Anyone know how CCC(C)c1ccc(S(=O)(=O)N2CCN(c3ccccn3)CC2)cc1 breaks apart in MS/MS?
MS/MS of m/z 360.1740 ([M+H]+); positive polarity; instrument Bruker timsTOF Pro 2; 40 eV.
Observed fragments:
strong (>30%): 95.061
medium (5-30%): 78.035 107.061 121.077
weak (<5%): 94.053 108.069 119.061 133.077 162.103 360.175
Ion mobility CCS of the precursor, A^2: 188.6
